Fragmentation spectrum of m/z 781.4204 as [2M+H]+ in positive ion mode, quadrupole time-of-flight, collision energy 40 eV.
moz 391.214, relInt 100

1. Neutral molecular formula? C23H26N4O2
2. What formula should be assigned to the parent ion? C46H53N8O4+
3. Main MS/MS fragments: 391.214 C23H27N4O2+
